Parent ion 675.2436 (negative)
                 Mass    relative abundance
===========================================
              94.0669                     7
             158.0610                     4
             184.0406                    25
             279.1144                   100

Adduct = [2M-H]-
Formula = C19H18N2O4
Precursor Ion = C38H35N4O8-
Smiles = Cc1cc(C(=O)Nc2ccc(OCC(=O)O)c3ccccc23)c(C)[nH]1
Instrument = Bruker timsTOF Pro 2
Collision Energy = 60 eV
Ccs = 241.5
